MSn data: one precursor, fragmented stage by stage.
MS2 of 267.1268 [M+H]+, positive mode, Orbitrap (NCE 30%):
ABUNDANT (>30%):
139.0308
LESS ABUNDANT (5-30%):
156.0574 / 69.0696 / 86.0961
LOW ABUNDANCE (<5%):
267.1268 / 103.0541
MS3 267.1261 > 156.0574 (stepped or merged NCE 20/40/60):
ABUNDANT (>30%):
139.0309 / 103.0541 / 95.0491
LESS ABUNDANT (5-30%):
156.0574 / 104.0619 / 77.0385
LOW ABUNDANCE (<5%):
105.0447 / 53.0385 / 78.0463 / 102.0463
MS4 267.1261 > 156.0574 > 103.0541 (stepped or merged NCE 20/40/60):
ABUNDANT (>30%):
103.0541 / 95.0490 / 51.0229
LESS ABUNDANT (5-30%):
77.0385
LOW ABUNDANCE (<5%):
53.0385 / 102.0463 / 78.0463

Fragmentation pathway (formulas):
C14H20ClN2O+ -(C6H9NO)-> C8H11ClN+ -(ClH4N)-> C8H7+
1. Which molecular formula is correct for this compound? C14H19ClN2O
2. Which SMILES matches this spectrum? O=C(NCCc1cccc(Cl)c1)NCC1CCC1
